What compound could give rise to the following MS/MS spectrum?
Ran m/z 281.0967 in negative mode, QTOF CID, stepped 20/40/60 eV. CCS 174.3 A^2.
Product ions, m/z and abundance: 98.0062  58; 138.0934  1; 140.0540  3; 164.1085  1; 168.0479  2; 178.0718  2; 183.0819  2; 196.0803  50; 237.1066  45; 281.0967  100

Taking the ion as [M-H]-, the neutral mass is 281.0967 + 1.0073 = 282.1040 Da.
33 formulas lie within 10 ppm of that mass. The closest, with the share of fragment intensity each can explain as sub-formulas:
C13H18N2O3S +0.6 ppm, 99%
C10H19FN2O4S -3.5 ppm, 100%
C10H16F2N2O5 +4.4 ppm, 100%
C9H17F2N4O2P -6.2 ppm, 100%
On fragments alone C13H18N2O3S and C10H16F2N2O5 are a draw. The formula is C13H18N2O3S (+0.6 ppm, RDBE 6).
Identify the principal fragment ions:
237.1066 C12H17N2OS-, loss of carbon dioxide (CO2)
98.0062 C4H4NS-, loss of C9H13NO3
Substructure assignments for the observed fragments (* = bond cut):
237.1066 *CCC1CCCCN1C(=O)c1csnc1C
98.0062 *c1csnc1C
Top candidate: 3-[1-(3-methyl-1,2-thiazole-4-carbonyl)piperidin-2-yl]propanoic acid, C13H18N2O3S, SMILES Cc1nscc1C(=O)N1CCCCC1CCC(=O)O
